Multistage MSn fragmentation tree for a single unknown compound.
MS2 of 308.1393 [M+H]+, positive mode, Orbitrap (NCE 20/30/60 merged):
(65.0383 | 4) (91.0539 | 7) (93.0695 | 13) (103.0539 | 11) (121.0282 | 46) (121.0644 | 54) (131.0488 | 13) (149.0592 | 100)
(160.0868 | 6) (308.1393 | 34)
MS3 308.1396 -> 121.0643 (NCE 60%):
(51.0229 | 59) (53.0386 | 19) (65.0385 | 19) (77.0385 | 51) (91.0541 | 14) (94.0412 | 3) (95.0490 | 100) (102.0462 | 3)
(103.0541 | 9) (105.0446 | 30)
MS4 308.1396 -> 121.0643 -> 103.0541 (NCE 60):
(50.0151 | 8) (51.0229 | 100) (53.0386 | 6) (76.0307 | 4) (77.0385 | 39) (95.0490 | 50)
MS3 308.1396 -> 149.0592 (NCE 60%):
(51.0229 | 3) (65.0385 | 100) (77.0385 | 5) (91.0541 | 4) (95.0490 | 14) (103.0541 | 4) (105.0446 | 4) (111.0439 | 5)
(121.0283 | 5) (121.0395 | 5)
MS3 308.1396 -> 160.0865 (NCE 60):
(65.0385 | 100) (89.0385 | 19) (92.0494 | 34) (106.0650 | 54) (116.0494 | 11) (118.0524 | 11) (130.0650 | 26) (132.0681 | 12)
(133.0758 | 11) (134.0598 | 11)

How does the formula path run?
C18H18N3O2+ -(C10H9N3O)-> C8H9O+ -(H2O)-> C8H7+
C18H18N3O2+ -(C9H9N3)-> C9H9O2+
C18H18N3O2+ -(C9H8O2)-> C9H10N3+
1. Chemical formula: C18H17N3O2
2. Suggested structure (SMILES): CCOc1ccccc1C(=O)Nc1ccc(-c2ccn[nH]2)cc1
3. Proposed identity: 2-ethoxy-N-[4-(1H-pyrazol-3-yl)phenyl]benzamide
